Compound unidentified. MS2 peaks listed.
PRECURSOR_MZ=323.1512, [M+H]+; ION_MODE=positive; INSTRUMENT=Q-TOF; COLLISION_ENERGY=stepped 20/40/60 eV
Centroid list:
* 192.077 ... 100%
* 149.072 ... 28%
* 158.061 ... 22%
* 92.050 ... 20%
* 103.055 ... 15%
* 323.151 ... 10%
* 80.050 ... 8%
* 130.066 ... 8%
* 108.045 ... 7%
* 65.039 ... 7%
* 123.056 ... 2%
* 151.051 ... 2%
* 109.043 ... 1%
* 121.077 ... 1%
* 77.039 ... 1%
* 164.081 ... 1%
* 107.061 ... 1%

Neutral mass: 322.1430. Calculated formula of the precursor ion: C18H19N4O2+. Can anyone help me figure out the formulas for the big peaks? 192.077 C9H10N3O2+, 158.061 C10H8NO+, 149.072 C8H9N2O+. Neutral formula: C18H18N4O2. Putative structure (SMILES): Cc1ccc2cc(C(=O)N3CCc4c(ncn(C)c4=O)C3)[nH]c2c1.
